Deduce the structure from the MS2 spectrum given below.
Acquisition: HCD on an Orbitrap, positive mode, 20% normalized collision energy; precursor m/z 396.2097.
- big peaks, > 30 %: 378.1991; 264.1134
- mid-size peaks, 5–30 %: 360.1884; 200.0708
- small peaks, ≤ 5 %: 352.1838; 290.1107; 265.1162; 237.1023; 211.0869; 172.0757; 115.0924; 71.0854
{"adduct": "[M+H-H2O]+", "formula": "C21H28BN3O5", "name": "Delanzomib", "smiles": "CC(C)CC(NC(=O)C(NC(=O)c1cccc(-c2ccccc2)n1)C(C)O)B(O)O"}
